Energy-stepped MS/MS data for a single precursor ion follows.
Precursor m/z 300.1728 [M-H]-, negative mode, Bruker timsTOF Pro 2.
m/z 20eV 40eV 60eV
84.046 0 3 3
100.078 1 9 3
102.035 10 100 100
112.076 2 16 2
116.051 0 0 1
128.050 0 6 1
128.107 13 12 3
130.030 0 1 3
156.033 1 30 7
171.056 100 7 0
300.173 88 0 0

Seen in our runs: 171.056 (C10H7N2O-) tops the low-energy scan, 102.035 (C7H4N-) tops the high-energy scan.
fragments	171.056 C10H7N2O-; 156.033 C9H4N2O-; 128.107 C7H14NO-; 112.076 C6H10NO-; 102.035 C7H4N-
formula	C17H23N3O2
smiles	CC(NC(=O)N1CCCC(C)(O)CC1)c1cccc(C#N)c1
name	N-[1-(3-cyanophenyl)ethyl]-4-hydroxy-4-methylazepane-1-carboxamide
